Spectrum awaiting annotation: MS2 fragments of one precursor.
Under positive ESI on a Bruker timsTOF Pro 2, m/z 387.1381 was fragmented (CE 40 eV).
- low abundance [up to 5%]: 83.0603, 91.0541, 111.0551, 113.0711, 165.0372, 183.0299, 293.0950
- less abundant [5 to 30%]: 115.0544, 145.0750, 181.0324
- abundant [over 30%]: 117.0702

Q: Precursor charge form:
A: [M+H]+
Q: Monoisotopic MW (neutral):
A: 386.1300
Q: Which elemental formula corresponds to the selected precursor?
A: C20H23N2O4S+
Q: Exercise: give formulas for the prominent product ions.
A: 181.0324 C9H9O2S+; 117.0702 C9H9+; 115.0544 C9H7+
Q: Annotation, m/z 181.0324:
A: C9H9O2S+
Q: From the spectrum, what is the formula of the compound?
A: C20H22N2O4S
Q: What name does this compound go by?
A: phenyl 4-(2,3-dihydro-1H-indene-5-sulfonyl)piperazine-1-carboxylate
Q: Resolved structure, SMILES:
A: O=S(=O)(c1ccc2c(c1)CCC2)N1CCN(C(=O)Oc2ccccc2)CC1
